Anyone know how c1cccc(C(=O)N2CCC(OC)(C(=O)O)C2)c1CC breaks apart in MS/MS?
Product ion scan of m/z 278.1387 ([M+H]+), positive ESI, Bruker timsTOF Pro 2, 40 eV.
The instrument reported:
133.0650 (100, C9H9O+), 115.0543 (18, C9H7+), 105.0700 (71, C8H9+), 103.0542 (15, C8H7+), 91.0545 (12, C7H7+), 79.0540 (19, C6H7+), 77.0386 (10, C6H5+)
Collision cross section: 161.1
